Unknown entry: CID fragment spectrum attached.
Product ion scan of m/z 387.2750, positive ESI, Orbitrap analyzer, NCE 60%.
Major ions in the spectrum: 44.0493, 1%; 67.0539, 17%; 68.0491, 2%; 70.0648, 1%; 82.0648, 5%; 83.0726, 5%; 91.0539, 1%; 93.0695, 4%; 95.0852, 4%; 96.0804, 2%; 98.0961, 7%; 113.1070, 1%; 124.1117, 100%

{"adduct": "[M+H]+", "neutral_mass": "386.2682", "precursor_ion": "C22H35N4O2+", "formula": "C22H34N4O2", "smiles": "COc1cccc(CCNC(=O)N2CCN(C3CC4CCC(C3)N4C)CC2)c1"}
